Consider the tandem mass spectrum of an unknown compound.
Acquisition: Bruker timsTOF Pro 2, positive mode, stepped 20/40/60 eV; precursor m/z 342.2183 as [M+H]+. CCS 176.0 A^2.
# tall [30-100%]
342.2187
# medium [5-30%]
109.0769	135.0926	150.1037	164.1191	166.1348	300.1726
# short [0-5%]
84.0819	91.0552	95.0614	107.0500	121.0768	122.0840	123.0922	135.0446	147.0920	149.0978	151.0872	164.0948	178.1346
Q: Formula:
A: C20H27N3O2
Q: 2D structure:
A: CC(C)c1ccc(OCC(=O)N2CCC(c3cnn(C)c3)CC2)cc1
